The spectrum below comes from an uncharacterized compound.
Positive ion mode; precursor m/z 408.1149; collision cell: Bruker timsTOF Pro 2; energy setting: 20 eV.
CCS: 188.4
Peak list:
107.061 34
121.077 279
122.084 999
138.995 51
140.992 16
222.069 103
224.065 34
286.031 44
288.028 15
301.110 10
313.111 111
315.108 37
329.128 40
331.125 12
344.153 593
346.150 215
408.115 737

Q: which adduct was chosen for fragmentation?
[M+H]+
Monoisotopic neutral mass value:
407.1070
Formula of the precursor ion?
C19H23ClN3O3S+
Which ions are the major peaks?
286.031 C12H13ClNO3S+; 222.069 C12H13ClNO+; 138.995 C5H3N2OS+; 122.084 C7H10N2+; 121.077 C7H9N2+; 107.061 C6H7N2+
Give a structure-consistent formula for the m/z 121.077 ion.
C7H9N2+
From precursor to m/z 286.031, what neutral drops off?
C7H10N2
Which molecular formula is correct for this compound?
C19H22ClN3O3S
Calculate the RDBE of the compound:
10
Please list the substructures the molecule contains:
amide; sulfonamide; benzene ring; pyridine; piperidine; aryl chloride
Any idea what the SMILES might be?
c1(CN(C)S(=O)(=O)C2CCCN(C(=O)c3cccc(Cl)c3)C2)ccncc1
